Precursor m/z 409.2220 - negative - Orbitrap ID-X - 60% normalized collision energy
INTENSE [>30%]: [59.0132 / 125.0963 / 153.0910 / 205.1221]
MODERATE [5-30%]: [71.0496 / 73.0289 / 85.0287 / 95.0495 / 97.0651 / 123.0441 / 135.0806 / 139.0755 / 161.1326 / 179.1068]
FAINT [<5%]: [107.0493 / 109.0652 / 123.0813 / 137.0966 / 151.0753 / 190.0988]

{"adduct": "[M-H]-", "neutral_mass": "410.2305", "precursor_ion": "C22H33O7-", "fragments": "205.1221 C13H17O2-; 153.0910 C9H13O2-; 125.0963 C8H13O-; 85.0287 C4H5O2-; 59.0132 C2H3O2-", "diagnostic_ions": "59.0132 = acetate or sugar cross-ring ion", "formula": "C22H34O7", "rdbe": "6", "class": "Prenol lipids", "np_class": "Terpenoids / Diterpenoids / Labdane diterpenoids", "groups": "ester, ketone, alcohol", "smiles": "C=CC1(C)CC(=O)C2(O)C(C)(O1)C(O)C(OC(C)=O)C1C(C)(C)CCC(O)C12C", "name": "Isoforskolin"}
